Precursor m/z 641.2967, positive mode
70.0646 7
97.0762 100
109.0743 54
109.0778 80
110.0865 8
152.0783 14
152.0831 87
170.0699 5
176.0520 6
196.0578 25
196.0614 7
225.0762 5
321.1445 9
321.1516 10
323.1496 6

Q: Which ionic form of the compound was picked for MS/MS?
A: [2M+H]+
Q: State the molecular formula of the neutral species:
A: C16H18F2N4O
Q: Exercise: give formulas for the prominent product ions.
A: 321.1516 C16H19F2N4O+, 109.0743 C6H9N2+, 97.0762 C5H9N2+
Q: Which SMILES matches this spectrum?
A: Cc1n[nH]c(C)c1CNC(=O)N1CCc2c(F)cc(F)cc2C1
Q: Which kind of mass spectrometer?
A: Bruker timsTOF Pro 2
Q: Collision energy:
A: 60 eV
Q: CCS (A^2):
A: 238.4
